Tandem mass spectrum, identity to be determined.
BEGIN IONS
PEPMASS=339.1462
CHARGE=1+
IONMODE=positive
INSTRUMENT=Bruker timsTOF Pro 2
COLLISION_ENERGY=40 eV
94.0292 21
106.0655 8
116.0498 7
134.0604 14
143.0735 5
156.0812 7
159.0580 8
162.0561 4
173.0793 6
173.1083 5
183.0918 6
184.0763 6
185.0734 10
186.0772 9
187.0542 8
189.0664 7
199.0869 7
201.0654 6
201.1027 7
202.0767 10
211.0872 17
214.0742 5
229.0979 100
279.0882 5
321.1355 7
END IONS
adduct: [M+H]+
neutral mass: 338.1379
precursor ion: C18H19N4O3+
fragments: 321.1355 C18H17N4O2+, 229.0979 C13H13N2O2+, 211.0872 C13H11N2O+, 201.1027 C12H13N2O+, 199.0869 C12H11N2O+, 189.0664 C10H9N2O2+, 185.0734 C11H9N2O+, 94.0292 C5H4NO+
formula: C18H18N4O3
rdbe: 12
smiles: CC(C)c1noc2nc(C3CC3)cc(C(=O)Nc3ncccc3O)c12
name: 6-cyclopropyl-N-(3-hydroxypyridin-2-yl)-3-(propan-2-yl)-[1,2]oxazolo[5,4-b]pyridine-4-carboxamide
